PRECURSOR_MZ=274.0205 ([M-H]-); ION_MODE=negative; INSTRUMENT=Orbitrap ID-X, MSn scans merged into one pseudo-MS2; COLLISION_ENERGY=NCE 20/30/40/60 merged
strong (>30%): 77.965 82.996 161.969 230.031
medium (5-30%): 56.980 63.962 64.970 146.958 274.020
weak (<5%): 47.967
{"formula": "C10H13NO4S2", "fragments": "230.031 C9H12NO2S2-, 161.969 C4H4NO2S2-, 146.958 C4H3O2S2-, 82.996 C4H3S-, 77.965 NO2S-", "groups": "carboxylic acid, sulfonamide, piperidine, thiophene", "smiles": "O=C(O)C1CCN(S(=O)(=O)c2cccs2)CC1"}
